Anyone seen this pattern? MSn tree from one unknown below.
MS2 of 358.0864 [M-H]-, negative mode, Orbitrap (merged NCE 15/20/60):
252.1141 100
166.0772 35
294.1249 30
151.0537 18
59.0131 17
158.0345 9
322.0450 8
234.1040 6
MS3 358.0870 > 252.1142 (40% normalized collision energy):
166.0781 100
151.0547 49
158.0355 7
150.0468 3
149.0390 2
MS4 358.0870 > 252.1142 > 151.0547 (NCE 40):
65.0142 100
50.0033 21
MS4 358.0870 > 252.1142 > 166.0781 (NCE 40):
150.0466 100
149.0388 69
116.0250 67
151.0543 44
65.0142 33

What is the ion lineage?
C14H17FN3O5S- -(C2H2O3S)-> C12H15FN3O2- -(C4H6O2)-> C8H9FN3-
Question: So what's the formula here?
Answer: C14H18FN3O5S
Question: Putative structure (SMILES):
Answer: CC(C)(OC(C)=O)C(=O)Nc1cc2c(cc1F)N(C)S(=O)(=O)N2C
